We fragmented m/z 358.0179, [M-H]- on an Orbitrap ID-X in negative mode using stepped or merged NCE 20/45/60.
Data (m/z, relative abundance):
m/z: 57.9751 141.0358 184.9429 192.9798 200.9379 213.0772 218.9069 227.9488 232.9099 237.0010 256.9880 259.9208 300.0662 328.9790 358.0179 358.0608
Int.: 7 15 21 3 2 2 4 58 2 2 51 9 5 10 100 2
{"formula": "C14H15Cl2N3O2S", "rdbe": "8", "smiles": "CCOc1c(Cl)cc(C(=O)Nc2nnc(C(C)C)s2)cc1Cl", "name": "3,5-dichloro-4-ethoxy-N-(5-isopropyl-1,3,4-thiadiazol-2-yl)benzamide"}
